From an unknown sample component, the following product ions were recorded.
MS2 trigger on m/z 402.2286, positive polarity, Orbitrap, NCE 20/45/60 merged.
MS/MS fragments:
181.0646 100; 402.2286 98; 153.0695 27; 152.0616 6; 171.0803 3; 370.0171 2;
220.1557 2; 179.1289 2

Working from [M+H]+: M = 402.2286 - 1.0073 = 401.2213 Da.
My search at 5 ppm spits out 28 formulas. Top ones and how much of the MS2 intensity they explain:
C24H27N5O -0.6 ppm, 98%
C21H28FN5O2 -3.4 ppm, 98%
C22H32N3O2P -4.7 ppm, 97%
Result: C24H27N5O (-0.6 ppm, RDBE 14). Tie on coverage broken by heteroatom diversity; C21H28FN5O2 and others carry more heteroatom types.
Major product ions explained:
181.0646 C13H9O+, loss of C11H19N5
153.0695 C12H9+, loss of C12H19N5O
152.0616 C12H8+, loss of C12H20N5O
Interpreted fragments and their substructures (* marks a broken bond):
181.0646 *C(=O)c1ccc(-c2ccccc2)cc1
153.0695 *c1ccc(-c2ccccc2)cc1
152.0616 *c1ccc(-c2ccccc2)cc1
Identified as CCNc1cc(C)nc(N2CCN(C(=O)c3ccc(-c4ccccc4)cc3)CC2)n1 (molecular formula C24H27N5O).
Positional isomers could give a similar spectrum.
